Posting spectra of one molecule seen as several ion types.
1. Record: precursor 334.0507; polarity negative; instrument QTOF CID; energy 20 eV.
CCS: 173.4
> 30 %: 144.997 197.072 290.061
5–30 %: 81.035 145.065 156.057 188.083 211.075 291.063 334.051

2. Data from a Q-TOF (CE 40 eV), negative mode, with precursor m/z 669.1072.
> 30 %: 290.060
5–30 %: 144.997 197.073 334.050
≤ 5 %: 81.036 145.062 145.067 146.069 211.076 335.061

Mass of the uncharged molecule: 335.0580 from 334.0507 as [M-H]-, 335.0572 from 669.1072 as [2M-H]-.
FORMULA	C14H13N3O5S
FRAGMENTS	from the [2M-H]- precursor, 290.060 C13H12N3O3S-; 144.997 C5H5O3S-
SMILES	CNc1ccc(C#N)cc1NS(=O)(=O)c1cc(C(=O)O)oc1C
